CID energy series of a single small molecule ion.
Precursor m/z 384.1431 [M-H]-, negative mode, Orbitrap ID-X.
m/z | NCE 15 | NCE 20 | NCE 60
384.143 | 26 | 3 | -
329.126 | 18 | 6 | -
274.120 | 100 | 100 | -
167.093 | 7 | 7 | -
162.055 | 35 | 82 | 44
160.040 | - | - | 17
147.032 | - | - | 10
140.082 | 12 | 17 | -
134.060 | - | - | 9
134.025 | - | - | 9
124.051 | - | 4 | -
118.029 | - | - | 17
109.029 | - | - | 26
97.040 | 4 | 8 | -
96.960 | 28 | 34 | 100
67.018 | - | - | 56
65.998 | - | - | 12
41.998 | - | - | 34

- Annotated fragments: 274.120 C14H16N3O3-, 162.055 C9H8NO2-, 160.040 C9H6NO2-, 118.029 C7H4NO-, 109.029 C6H5O2-, 67.018 C4H3O-, 41.998 CNO-
- What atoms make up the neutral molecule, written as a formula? C17H19N7O4
- 2D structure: Cc1oc(-c2ccco2)nc1CC(=O)N1CCN(C(=O)Cn2cnnn2)CC1
